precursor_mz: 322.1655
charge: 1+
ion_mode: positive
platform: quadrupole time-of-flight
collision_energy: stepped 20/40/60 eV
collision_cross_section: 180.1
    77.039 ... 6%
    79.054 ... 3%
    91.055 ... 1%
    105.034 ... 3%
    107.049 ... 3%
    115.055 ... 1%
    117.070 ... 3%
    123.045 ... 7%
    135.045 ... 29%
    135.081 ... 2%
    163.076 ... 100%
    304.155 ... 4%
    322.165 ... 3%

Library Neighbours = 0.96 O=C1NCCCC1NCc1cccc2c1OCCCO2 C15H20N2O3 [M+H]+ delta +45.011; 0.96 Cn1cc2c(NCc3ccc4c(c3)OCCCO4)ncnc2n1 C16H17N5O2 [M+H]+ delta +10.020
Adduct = [M+H]+
Neutral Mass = 321.1576
Candidate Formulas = C13H19F4N5 (+1.8 ppm), C17H23NO5 (+1.9 ppm), C8H22F3N7OS (+7.3 ppm), C15H22F3NO3 (+9.5 ppm); 26 CHNOPSFCl formulas within 10 ppm
Formula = C17H23NO5
Smiles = C1CCOc2cc(CNC(=O)CC(C)(C)CC(=O)O)ccc2O1
